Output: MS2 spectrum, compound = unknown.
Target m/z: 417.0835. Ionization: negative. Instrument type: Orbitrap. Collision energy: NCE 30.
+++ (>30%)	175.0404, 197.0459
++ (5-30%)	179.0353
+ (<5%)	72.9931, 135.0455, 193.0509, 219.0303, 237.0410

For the [M-H]- case the neutral comes to 417.0835 + 1.0073 = 418.0908 Da.
We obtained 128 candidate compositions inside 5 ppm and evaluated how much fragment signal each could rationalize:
C13H18N6O8S +0.2 ppm, 100%
C16H15ClN8O4 +0.7 ppm, 100%
C17H19FO11 -0.9 ppm, 100%
C21H14N4O6 -1.3 ppm, 100%
C20H18O10 +1.9 ppm, 100%
Rather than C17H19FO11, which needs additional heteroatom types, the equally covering C20H18O10 is selected (+1.9 ppm, RDBE 12).
Main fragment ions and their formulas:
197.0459 C9H9O5-, loss of C11H8O5
193.0509 C10H9O4-, loss of C10H8O6
179.0353 C9H7O4-, loss of C11H10O6; caffeate
175.0404 C10H7O3-, loss of C10H10O7
72.9931 C2HO3-, loss of C18H16O7
This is Salvianolic acid D (C20H18O10): O=C(O)Cc1c(C=CC(=O)OC(Cc2ccc(O)c(O)c2)C(=O)O)ccc(O)c1O
Biosynthetic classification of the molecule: Shikimates and Phenylpropanoids; Phenylpropanoids (C6-C3)
